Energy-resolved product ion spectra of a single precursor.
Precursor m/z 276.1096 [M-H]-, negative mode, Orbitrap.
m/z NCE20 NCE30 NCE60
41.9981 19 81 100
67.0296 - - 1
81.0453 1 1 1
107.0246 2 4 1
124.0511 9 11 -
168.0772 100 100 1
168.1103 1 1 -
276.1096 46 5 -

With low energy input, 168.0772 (C7H10N3O2-) is the prominent product ion; with high energy input, 41.9981 (CNO-) is.
Suggest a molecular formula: C12H15N5O3. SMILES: O=C(Cc1ccn[nH]1)N1CCC(c2n[nH]c(=O)o2)CC1.
